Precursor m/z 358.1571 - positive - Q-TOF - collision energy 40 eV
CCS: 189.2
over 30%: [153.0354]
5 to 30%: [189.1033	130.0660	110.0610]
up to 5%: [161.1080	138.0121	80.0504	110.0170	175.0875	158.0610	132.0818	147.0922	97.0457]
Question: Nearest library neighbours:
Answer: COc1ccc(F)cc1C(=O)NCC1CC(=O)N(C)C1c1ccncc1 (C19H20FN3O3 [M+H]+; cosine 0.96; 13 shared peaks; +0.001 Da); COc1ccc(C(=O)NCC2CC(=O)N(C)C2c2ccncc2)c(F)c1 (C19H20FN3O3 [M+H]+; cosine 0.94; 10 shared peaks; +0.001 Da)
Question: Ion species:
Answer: [M+H]+
Question: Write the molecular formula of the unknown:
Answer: C19H20FN3O3
Question: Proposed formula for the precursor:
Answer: C19H21FN3O3+
Question: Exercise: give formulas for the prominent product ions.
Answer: 153.0354 C8H6FO2+
Question: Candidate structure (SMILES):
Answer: COc1cccc(F)c1C(=O)NCC1CC(=O)N(C)C1c1ccncc1
